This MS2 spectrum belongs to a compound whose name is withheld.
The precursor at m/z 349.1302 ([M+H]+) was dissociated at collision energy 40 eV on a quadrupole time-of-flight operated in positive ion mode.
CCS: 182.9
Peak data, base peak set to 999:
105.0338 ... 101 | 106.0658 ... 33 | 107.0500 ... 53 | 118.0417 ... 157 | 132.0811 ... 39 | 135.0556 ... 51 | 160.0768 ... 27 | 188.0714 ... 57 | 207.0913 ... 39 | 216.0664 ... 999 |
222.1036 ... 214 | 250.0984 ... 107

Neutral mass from [M+H]+: 349.1302 - 1.0073 = 348.1229 Da.
Searched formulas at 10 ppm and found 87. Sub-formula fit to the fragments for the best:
C12H16N10OS 0.0 ppm, 100%
C19H16N4O3 +2.0 ppm, 100%
C17H21N2O4P -2.8 ppm, 100%
C18H21ClN2O3 -3.3 ppm, 100%
C11H20N6O5S +3.8 ppm, 100%
Rather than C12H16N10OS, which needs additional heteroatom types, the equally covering C19H16N4O3 is selected (+2.0 ppm, RDBE 14).
Product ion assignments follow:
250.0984 C15H12N3O+, loss of C4H5NO2
222.1036 C14H12N3+, loss of C5H5NO3
216.0664 C12H10NO3+, loss of C7H7N3
188.0714 C11H10NO2+, loss of C8H7N3O
132.0811 C9H10N+, loss of C10H7N3O3
107.0500 C7H7O+, loss of C12H10N4O2
105.0338 C7H5O+, loss of C12H12N4O2; benzoyl
Proposed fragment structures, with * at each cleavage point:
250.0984 *Cc1ccc(C(=O)Nc2cccc3cn[nH]c23)cc1
216.0664 *C(=O)c1ccc(CN2C(=O)CCC2=O)cc1
188.0714 *c1ccc(CN2C(=O)CCC2=O)cc1
107.0500 *C(=O)c1ccc(*)cc1
The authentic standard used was 4-[(2,5-dioxopyrrolidin-1-yl)methyl]-N-(1H-indazol-7-yl)benzamide, C19H16N4O3, SMILES O=C(Nc1cccc2cn[nH]c12)c1ccc(CN2C(=O)CCC2=O)cc1.
